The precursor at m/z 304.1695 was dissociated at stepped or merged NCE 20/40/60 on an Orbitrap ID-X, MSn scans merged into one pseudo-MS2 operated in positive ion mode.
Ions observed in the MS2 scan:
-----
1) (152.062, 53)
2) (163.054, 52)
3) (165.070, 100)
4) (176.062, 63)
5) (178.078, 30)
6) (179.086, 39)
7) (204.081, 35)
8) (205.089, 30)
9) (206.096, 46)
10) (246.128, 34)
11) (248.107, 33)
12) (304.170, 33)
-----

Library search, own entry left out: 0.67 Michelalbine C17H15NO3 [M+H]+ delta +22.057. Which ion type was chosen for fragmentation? [M+H]+. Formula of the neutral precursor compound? C21H21NO. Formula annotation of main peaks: 176.062 C14H8+; 165.070 C13H9+; 152.062 C12H8+. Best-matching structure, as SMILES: CC1(C)CC(=O)C=C(Nc2ccc3c(c2)Cc2ccccc2-3)C1.
